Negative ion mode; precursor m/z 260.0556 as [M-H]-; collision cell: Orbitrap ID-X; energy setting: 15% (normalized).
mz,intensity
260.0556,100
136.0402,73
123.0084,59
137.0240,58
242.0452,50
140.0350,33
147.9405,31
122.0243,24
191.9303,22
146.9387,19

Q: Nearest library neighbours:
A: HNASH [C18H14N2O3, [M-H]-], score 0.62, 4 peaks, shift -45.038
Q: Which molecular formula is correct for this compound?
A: C13H11NO5
Q: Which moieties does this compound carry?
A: amide; ketone; phenol; alcohol; benzene ring; epoxide
Q: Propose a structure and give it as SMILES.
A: O=C(NC1=CC(=O)C2OC2C1O)c1ccccc1O
Q: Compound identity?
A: (+)-DHMEQ
